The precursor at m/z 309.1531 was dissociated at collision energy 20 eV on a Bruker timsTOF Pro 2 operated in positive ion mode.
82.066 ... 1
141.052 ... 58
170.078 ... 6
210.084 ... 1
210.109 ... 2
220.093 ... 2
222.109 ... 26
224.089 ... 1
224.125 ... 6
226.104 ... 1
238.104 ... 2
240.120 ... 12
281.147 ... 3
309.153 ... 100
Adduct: [M+H]+
Formula: C15H18F2N4O
Smiles: Cc1ccc(F)c(CN2CCC(O)(Cn3ccnn3)C2)c1F
